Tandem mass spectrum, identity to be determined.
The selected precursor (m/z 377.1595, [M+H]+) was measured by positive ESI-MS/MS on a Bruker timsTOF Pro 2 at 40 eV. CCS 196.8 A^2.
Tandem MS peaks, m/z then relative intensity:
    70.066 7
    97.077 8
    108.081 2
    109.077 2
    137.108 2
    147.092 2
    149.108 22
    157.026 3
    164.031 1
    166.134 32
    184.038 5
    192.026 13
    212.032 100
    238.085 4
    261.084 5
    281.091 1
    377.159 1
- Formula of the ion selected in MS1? C19H20F3N4O+
- Which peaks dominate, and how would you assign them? 212.032 C10H5F3NO+; 192.026 C10H4F2NO+; 166.134 C9H16N3+; 149.108 C9H13N2+; 97.077 C5H9N2+
- Which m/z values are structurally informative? 70.066 = pyrrolinium (proline/pyrrolidine immonium)
- Based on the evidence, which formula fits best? C19H19F3N4O
- How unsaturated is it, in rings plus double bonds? 11
- Which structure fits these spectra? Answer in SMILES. Cc1nn(C)cc1C1CCCN1C(=O)c1cc2ccc(C(F)(F)F)cc2[nH]1
